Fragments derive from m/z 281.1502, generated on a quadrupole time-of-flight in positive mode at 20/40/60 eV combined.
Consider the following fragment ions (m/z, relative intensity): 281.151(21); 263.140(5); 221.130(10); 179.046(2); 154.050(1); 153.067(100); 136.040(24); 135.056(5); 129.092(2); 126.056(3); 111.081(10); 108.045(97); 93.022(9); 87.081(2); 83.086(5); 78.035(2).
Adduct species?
[M+H]+
MolecularFormula:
C14H20N2O4
How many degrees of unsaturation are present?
6
Can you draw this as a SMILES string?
c1(C(=O)NC(C)(CC(=O)O)C(C)C)cc(OC)ccn1
